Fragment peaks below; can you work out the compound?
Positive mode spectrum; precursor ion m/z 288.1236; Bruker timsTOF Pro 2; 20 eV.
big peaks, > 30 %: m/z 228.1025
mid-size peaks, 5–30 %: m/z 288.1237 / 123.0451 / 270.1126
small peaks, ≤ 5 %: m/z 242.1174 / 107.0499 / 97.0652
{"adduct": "[M+H]+", "formula": "C16H17NO4", "name": "3-[4-(5-ethylfuran-2-amido)phenyl]propanoic acid", "smiles": "CCc1ccc(C(=O)Nc2ccc(CCC(=O)O)cc2)o1"}
